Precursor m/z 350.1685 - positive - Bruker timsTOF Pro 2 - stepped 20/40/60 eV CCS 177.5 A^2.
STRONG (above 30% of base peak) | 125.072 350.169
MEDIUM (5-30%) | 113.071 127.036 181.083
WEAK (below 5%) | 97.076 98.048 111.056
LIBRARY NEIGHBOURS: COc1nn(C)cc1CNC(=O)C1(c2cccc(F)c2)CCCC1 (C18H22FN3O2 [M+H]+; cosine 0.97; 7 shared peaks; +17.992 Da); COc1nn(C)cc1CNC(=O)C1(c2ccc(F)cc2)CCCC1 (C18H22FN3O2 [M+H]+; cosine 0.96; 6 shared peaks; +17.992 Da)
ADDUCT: [M+H]+
CANDIDATE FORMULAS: C10H20FN9O4 (-2.9 ppm), C18H21F2N3O2 (+3.0 ppm), C23H24ClN (+4.3 ppm), C13H19F4N7 (-7.4 ppm); 52 CHNOPSFCl formulas within 10 ppm
FORMULA: C18H21F2N3O2
FRAGMENTS: 181.083 C11H11F2+; 127.036 C7H5F2+; 113.071 C5H9N2O+
SMILES: COc1nn(C)cc1CNC(=O)C1(c2cc(F)cc(F)c2)CCCC1
NAME: 1-(3,5-difluorophenyl)-N-[(3-methoxy-1-methyl-1H-pyrazol-4-yl)methyl]cyclopentane-1-carboxamide
